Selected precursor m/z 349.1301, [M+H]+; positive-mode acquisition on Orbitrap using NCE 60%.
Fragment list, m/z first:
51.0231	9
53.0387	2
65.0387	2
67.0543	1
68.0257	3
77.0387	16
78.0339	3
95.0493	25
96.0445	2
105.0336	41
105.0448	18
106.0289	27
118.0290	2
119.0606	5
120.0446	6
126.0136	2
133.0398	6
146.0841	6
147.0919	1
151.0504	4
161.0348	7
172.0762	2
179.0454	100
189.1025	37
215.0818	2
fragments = 189.1025 C11H13N2O+; 105.0448 C6H5N2+; 105.0336 C7H5O+; 77.0387 C6H5+; 51.0231 C4H3+
formula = C19H16N4O3
rdbe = 14
smiles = Cc1nc(-c2cccc(NC(=O)c3cc(-c4ccco4)[nH]n3)c2)oc1C
